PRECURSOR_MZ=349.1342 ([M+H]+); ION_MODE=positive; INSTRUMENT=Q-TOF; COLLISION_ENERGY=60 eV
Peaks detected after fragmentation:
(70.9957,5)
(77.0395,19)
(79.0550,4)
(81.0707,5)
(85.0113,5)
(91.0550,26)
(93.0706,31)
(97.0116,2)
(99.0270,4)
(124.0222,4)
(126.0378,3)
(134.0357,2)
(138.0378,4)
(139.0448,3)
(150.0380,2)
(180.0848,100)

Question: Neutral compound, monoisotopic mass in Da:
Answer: 348.1256
Question: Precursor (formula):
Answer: C16H21N4O3S+
Question: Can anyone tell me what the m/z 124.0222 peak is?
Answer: C6H6NS+
Question: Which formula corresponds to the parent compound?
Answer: C16H20N4O3S
Question: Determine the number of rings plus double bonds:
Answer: 9
Question: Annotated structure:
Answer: CC(NC(=O)c1c(C(=O)O)cnn1C)c1nc2c(s1)CCCCC2
